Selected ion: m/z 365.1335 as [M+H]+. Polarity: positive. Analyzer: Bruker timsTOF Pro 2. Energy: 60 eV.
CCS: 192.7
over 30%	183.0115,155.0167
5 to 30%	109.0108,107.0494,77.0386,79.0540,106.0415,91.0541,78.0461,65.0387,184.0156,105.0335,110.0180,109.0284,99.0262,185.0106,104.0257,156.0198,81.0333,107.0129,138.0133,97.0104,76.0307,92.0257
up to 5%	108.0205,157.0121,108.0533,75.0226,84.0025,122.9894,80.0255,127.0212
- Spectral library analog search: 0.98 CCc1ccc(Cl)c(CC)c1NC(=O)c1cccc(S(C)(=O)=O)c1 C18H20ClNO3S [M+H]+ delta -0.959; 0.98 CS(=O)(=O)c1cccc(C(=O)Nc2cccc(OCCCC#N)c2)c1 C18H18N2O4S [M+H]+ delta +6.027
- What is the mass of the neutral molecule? 364.1257
- Formulas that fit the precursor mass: C18H21FN2O3S (+1.5 ppm), C23H18F2O2 (-3.5 ppm), C10H17F5N6O3 (-5.5 ppm), C13H24N4O4S2 (+6.4 ppm), C26H20S (-6.4 ppm); 114 CHNOPSFCl formulas within 10 ppm
- Which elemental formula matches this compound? C18H21FN2O3S
- Major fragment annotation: 183.0115 C8H7O3S+; 155.0167 C7H7O2S+; 109.0108 C6H5S+
- Substructure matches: amide; sulfone; tertiary amine; benzene ring; aryl fluoride
- SMILES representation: C(=O)(NCC(c1cccc(F)c1)N(C)C)c1cccc(S(C)(=O)=O)c1
- Proposed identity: N-[2-(dimethylamino)-2-(3-fluorophenyl)ethyl]-3-methanesulfonylbenzamide
